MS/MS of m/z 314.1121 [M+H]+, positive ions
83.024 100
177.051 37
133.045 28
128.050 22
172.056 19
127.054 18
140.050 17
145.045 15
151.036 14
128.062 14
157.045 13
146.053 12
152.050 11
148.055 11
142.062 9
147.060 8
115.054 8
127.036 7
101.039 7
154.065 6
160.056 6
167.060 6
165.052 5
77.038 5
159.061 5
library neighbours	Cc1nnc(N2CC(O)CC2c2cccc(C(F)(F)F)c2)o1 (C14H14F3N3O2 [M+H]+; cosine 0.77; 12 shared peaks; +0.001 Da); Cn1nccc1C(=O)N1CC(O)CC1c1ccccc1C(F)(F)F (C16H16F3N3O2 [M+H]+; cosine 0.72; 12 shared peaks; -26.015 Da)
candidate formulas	C9H17F6N3S (+0.3 ppm), C9H20FN5O2S2 (+1.8 ppm), C14H14F3N3O2 (+3.2 ppm), C14H17F2N3OS (-3.9 ppm), C17H13F2N3O (+6.9 ppm); 47 CHNOPSFCl formulas within 10 ppm
formula	C14H14F3N3O2
fragments	177.051 C11H7F2+; 140.050 C10H6N+; 133.045 C9H6F+; 127.054 C10H7+; 83.024 C3H3N2O+
diagnostic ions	77.038 = phenyl
rdbe	8
smiles	FC(F)(F)c1ccccc1C1CC(O)CN1c1nnc(C)o1
instrument	Bruker timsTOF Pro 2
collision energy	60 eV
ccs	161.5
